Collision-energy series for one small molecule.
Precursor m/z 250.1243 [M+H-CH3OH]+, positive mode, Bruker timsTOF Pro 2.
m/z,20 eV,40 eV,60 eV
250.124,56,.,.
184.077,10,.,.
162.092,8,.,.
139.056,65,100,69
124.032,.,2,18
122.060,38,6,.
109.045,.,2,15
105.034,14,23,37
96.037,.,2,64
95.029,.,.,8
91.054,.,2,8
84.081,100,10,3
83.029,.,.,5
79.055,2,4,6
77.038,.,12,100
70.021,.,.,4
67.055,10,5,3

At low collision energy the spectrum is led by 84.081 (C5H10N+); at high energy, 77.038 (C6H5+) takes over.
{"fragments": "184.077 C9H11FNO2+; 139.056 C8H8FO+; 124.032 C7H5FO+; 122.060 C7H8NO+; 109.045 C7H6F+; 105.034 C7H5O+; 96.037 C6H5F+; 84.081 C5H10N+", "formula": "C15H20FNO3", "smiles": "N(C(=O)Cc1ccc(OC)c(F)c1)C1CCC1COC"}
